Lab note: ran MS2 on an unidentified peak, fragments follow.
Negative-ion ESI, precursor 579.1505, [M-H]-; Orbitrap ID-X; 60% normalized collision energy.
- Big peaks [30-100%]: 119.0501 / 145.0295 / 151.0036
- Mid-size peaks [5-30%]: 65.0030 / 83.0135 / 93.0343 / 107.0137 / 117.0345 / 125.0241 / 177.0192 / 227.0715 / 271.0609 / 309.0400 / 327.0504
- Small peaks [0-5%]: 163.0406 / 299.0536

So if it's [M-H]-, the molecule itself is 579.1505 + 1.0073 = 580.1578 Da.
Neutral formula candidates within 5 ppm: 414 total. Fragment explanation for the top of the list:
C28H30F2O9S -0.1 ppm, 100%
C24H21FN10O7 -0.2 ppm, 100%
C24H26F6N4O4S -0.2 ppm, 100%
C26H32F4O6S2 +0.2 ppm, 100%
C30H28O12 -0.5 ppm, 98%
Candidate C30H28O12 preferred (-0.5 ppm, RDBE 17); candidates such as C28H30F2O9S achieve the same coverage only with more heteroatom kinds.
Assigned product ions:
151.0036 C7H3O4-, loss of C23H24O8
145.0295 C9H5O2-, loss of C21H22O10
119.0501 C8H7O-, loss of C22H20O11
117.0345 C8H5O-, loss of C22H22O11
107.0137 C6H3O2-, loss of C24H24O10
Thus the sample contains 7-[3-O-(4-Hydroxycinnamoyl)-beta-D-glucopyranosyloxy]-4',5-dihydroxyflavanone (C30H28O12), drawn as O=C(C=Cc1ccc(O)cc1)OC1C(O)C(CO)OC(Oc2cc(O)c3c(c2)OC(c2ccc(O)cc2)CC3=O)C1O.
